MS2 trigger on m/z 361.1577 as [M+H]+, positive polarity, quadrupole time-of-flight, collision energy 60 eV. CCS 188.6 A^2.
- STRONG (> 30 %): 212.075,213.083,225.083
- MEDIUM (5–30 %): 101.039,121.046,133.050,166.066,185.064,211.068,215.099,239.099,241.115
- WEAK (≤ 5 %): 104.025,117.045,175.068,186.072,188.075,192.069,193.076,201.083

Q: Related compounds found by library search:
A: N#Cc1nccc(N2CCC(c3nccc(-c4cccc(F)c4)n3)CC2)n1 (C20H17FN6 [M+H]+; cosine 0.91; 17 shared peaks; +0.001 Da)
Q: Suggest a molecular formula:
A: C20H17FN6
Q: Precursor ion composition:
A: C20H18FN6+
Q: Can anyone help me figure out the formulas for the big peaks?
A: 241.115 C15H14FN2+; 239.099 C15H12FN2+; 225.083 C14H10FN2+; 213.083 C13H10FN2+; 212.075 C13H9FN2+; 211.068 C13H8FN2+; 185.064 C12H8FN+; 133.050 C6H5N4+
Q: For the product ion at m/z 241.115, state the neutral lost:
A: C5H4N4
Q: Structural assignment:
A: N#Cc1nccc(N2CCC(c3nccc(-c4ccc(F)cc4)n3)CC2)n1
